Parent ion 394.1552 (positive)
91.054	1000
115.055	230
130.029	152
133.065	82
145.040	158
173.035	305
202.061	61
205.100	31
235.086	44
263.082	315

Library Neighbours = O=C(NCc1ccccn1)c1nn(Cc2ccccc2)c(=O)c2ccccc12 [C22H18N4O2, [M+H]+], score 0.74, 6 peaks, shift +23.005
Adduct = [M+H]+
Neutral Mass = 393.1477
Candidate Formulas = C25H19N3O2 (+0.5 ppm), C20H19F4N3O (+3.8 ppm), C17H23F4N3OS (-4.8 ppm), C11H28ClN5O6S (+7.7 ppm); 120 CHNOPSFCl formulas within 10 ppm
Formula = C25H19N3O2
Diagnostic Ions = 91.054 = benzyl/tropylium
Groups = amide, benzene ring, alkyne
Smiles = C(#Cc1ccccc1)CNC(=O)c1nn(Cc2ccccc2)c(=O)c2ccccc12
Instrument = Bruker timsTOF Pro 2
Collision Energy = 40 eV
Ccs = 205.8
